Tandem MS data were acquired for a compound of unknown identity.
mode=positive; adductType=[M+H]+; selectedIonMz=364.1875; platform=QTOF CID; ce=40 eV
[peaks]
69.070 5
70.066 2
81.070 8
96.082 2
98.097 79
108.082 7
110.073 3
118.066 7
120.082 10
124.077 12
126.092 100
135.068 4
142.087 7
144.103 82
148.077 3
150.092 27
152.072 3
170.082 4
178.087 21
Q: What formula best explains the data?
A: C18H25N3O5
Q: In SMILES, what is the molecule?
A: C1(C(=O)O)CCN(C(=O)NCc2cccc(NC(=O)COC)c2)CC1C
